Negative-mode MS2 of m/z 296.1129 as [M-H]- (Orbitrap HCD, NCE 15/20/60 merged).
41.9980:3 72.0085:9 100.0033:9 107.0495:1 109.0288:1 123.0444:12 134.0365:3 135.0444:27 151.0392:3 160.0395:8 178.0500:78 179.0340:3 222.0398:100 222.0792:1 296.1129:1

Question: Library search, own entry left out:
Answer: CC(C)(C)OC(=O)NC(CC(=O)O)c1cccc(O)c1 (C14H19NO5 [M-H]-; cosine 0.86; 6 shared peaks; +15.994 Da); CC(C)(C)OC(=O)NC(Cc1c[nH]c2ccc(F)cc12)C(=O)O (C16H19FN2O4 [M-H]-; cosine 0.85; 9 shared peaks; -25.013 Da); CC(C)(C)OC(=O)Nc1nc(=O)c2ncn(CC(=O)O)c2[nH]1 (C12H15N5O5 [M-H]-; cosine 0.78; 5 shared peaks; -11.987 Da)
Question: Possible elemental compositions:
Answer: C9H20ClN5O4 (-0.7 ppm), C8H20FN7S2 (-1.3 ppm), C12H21F2NO3S (-2.8 ppm), C14H19NO6 (-3.6 ppm), C18H19NOS (+4.9 ppm); 11 CHNOPSFCl formulas within 5 ppm
Question: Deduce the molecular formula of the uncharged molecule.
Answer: C14H19NO6
Question: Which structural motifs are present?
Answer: carboxylic acid, phenol, carbamate, benzene ring
Question: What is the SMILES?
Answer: CC(C)(C)OC(=O)NC(Cc1ccc(O)c(O)c1)C(=O)O
